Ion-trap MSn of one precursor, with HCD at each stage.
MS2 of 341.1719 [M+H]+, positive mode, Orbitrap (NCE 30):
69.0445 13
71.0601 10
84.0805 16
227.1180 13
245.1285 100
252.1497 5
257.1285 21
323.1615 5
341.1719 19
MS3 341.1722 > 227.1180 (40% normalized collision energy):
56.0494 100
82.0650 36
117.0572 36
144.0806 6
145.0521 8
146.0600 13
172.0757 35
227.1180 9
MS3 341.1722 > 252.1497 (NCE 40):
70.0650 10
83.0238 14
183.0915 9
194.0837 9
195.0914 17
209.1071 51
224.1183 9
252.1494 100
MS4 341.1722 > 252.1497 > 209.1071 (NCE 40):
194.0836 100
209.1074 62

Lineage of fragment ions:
C17H21N6O2+ -(C3H6N4O)-> C14H15N2O+
Top-ranked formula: C17H20N6O2
Annotated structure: Cn1nnc(CN2CCC(c3c[nH]c4ccc(C(=O)O)cc34)CC2)n1
